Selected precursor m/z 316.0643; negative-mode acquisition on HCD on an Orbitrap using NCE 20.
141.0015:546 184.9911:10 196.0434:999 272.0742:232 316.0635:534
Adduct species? [M-H]-
Computed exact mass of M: 317.0722
Possible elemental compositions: C11H13ClF5N3 (-0.8 ppm), C17H8FN5O (+0.9 ppm), C16H15NO4S (-1.9 ppm); 29 CHNOPSFCl formulas within 5 ppm
Neutral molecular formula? C16H15NO4S
Which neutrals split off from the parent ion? CO2 (carbon dioxide) to 272.0742
Chemical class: Tetrahydroisoquinolines
Resolved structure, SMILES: O=C(O)c1cccc(S(=O)(=O)N2CCc3ccccc3C2)c1
